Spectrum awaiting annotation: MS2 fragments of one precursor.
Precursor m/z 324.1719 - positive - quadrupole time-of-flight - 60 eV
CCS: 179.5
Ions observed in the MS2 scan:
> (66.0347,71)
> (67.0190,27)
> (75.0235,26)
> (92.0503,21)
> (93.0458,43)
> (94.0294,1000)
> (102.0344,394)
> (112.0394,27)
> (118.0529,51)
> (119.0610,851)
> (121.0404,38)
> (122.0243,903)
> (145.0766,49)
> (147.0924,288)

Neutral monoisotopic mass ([M+H]+): 324.1719 - 1.0073 = 323.1646 Da
Formula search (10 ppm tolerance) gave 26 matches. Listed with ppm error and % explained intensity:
C16H22FN3O3 +0.3 ppm, 96%
C19H21N3O2 +3.9 ppm, 96%
C14H22ClN7 +6.5 ppm, 72%
C16H25N3O2S -6.6 ppm, 96%
C12H18FN9O +8.6 ppm, 72%
Fragment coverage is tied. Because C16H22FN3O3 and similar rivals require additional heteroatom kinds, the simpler C19H21N3O2 is chosen (+3.9 ppm; RDBE 11).
Subformula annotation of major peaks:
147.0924 C9H11N2+, loss of C10H11NO2
122.0243 C6H4NO2+, loss of C13H18N2
119.0610 C7H7N2+, loss of C12H15NO2
102.0344 C7H4N+, loss of C12H18N2O2
94.0294 C5H4NO+, loss of C14H18N2O
The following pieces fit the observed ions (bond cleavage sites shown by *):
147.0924 *N(CC)c1cc(C#C)ccn1
122.0243 *Oc1ncccc1C(*)=O
119.0610 *c1ccnc(N(*)CC)c1
102.0344 *c1cc(C#C)ccn1
Hence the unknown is C#Cc1ccnc(N(CC)C(=O)c2cccnc2OCC(C)C)c1, corresponding to C19H21N3O2.
